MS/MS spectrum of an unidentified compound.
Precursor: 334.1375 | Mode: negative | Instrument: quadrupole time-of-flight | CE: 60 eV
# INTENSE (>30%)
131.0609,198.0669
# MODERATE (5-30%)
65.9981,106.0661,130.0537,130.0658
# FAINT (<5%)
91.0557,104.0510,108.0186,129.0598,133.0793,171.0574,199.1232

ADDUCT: [M-H]-
FORMULA: C17H19F2N3O2
SMILES: Cc1ccc(-n2[nH]c(C(=O)NC3(C(F)F)CCCC3)cc2=O)cc1
NAME: N-[1-(difluoromethyl)cyclopentyl]-1-(4-methylphenyl)-5-oxo-2,5-dihydro-1H-pyrazole-3-carboxamide
